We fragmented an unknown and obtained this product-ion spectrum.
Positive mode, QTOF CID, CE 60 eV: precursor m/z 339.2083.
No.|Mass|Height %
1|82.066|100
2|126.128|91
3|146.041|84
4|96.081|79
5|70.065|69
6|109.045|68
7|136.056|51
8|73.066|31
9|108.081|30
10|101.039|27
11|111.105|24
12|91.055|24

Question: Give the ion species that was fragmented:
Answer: [M+H]+
Question: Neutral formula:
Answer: C18H27FN2O3
Question: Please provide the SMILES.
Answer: COC(CNC(=O)N1CC(C)(C)OC(C)(C)C1)c1ccc(F)cc1
Question: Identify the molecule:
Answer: N-[2-(4-fluorophenyl)-2-methoxyethyl]-2,2,6,6-tetramethylmorpholine-4-carboxamide
